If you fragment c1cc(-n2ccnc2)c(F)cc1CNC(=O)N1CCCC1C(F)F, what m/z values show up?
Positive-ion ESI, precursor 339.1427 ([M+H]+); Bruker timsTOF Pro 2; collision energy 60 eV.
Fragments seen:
W up to 5%: 108.0375 128.0503 135.0485 155.0613 163.0672
M 5 to 30%: 148.0564 156.0688 162.0597 175.0675
S over 30%: 176.0751 218.0732
Ion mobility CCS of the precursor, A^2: 184.8
